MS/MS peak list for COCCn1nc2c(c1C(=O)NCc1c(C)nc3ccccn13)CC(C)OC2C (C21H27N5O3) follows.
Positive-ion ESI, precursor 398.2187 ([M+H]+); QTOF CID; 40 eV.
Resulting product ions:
['145.077' '100' C9H9N2+; '398.220' '12' C21H28N5O3+; '133.077' '6' C8H9N2+; '188.083' '5' C10H10N3O+; '237.124' '4' C12H17N2O3+]
Ion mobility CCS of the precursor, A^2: 201.4
